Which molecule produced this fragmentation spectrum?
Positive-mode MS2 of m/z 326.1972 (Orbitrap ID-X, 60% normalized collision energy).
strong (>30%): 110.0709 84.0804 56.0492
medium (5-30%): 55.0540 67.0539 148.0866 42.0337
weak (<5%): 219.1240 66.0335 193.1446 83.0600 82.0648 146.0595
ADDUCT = [M+H]+
FRAGMENTS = 110.0709 C5H8N3+, 84.0804 C5H10N+, 67.0539 C5H7+, 56.0492 C3H6N+, 55.0540 C4H7+
FORMULA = C18H23N5O
SMILES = Cc1ccccc1NC(=O)N1CCC(N(C)c2ccncn2)CC1
